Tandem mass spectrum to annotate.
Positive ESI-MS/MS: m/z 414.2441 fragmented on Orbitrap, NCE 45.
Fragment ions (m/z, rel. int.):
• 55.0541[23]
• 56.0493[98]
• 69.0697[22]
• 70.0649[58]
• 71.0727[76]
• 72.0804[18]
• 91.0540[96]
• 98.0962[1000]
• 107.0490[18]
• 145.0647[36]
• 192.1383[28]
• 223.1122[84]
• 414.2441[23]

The [M+H]+ assignment implies a neutral mass of 414.2441 - 1.0073 = 413.2368 Da.
Formula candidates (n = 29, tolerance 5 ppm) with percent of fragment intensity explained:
C25H32FNO3 +0.5 ppm, 100%
C22H37Cl2N3 +0.9 ppm, 97%
C20H36ClN5S -2.8 ppm, 97%
C28H31NO2 +3.3 ppm, 100%
C25H35NO2S -4.9 ppm, 100%
Tied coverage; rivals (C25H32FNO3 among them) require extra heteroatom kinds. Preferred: C28H31NO2, +3.3 ppm, RDBE 14.
Proposed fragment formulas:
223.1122 C16H15O+, loss of C12H17NO
145.0647 C10H9O+, loss of C18H23NO
98.0962 C6H12N+, loss of C22H20O2
91.0540 C7H7+, loss of C21H25NO2; benzyl/tropylium
71.0727 C4H9N+, loss of C24H23O2
70.0649 C4H8N+, loss of C24H24O2; pyrrolinium (proline/pyrrolidine immonium)
56.0493 C3H6N+, loss of C25H26O2
Annotated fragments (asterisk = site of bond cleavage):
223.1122 *C1c2ccc(O)cc2CCC1c1ccccc1
145.0647 *C1CCc2cc(O)ccc2C1*
98.0962 *CCN1CCCC1
91.0540 *C(*)c1ccccc1
On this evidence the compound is Lasofoxifene (C28H31NO2), SMILES Oc1ccc2c(c1)CCC(c1ccccc1)C2c1ccc(OCCN2CCCC2)cc1.
What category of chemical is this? Naphthalenes / Phenylnaphthalenes
